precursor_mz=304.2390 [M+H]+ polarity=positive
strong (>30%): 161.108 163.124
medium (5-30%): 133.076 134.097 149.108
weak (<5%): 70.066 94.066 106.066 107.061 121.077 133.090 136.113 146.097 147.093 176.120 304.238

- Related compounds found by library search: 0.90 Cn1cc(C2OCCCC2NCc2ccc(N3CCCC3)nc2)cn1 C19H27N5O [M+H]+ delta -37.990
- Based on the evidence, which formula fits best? C18H29N3O
- Annotate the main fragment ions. 163.124 C10H15N2+; 161.108 C10H13N2+; 149.108 C9H13N2+
- Fragment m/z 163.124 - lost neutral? C8H15NO
- What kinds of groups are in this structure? secondary amine; pyridine; pyrrolidine
- SMILES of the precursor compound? CC(C)C1OCCC1CNCc1ccc(N2CCCC2)nc1
- Which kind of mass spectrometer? Bruker timsTOF Pro 2
- Collision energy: 40 eV
- Collision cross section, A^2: 183.3
